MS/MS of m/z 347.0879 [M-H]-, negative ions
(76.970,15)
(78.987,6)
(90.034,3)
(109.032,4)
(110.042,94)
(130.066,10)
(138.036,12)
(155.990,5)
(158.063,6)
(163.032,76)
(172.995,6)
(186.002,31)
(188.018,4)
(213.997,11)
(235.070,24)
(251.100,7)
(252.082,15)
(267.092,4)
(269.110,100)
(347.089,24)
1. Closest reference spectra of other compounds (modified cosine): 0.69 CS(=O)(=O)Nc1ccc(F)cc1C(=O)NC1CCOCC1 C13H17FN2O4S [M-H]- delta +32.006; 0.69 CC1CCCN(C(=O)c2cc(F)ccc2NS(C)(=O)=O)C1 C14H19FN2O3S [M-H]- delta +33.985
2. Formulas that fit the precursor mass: C17H17FN2O3S (+2.3 ppm), C12H13ClN10O (-3.0 ppm), C10H22Cl2N4O5 (-4.4 ppm), C18H18FO4P (+7.2 ppm), C10H18F2N2O9 (-8.2 ppm); 109 CHNOPSFCl formulas within 10 ppm
3. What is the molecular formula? C17H17FN2O3S
4. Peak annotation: 269.110 C16H14FN2O-, 163.032 C8H4FN2O-, 110.042 C6H5FN-
5. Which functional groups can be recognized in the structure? amide; aniline nitrogen; sulfonamide; benzene ring; aryl fluoride
6. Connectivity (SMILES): CS(=O)(=O)Nc1ccc(F)cc1C(=O)N1CCc2ccccc2C1
7. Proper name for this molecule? N-[4-fluoro-2-(1,2,3,4-tetrahydroisoquinoline-2-carbonyl)phenyl]methanesulfonamide
8. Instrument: Bruker timsTOF Pro 2
9. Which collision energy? 40 eV
10. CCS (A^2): 178.8
